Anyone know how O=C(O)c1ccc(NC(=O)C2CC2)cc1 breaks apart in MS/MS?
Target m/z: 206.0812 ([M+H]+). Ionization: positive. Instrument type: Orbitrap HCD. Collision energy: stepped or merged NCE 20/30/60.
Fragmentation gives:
mz: 41.038 int: 210 assignment: C3H5+; mz: 65.038 int: 265; mz: 69.033 int: 756 assignment: C4H5O+; mz: 92.049 int: 93 assignment: C6H6N+; mz: 94.065 int: 567 assignment: C6H8N+
mz: 95.049 int: 195 assignment: C6H7O+; mz: 108.044 int: 154 assignment: C6H6NO+; mz: 120.044 int: 357 assignment: C7H6NO+; mz: 136.039 int: 351 assignment: C7H6NO2+; mz: 138.055 int: 191 assignment: C7H8NO2+
mz: 164.034 int: 674 assignment: C8H6NO3+; mz: 206.081 int: 1000 assignment: C11H12NO3+
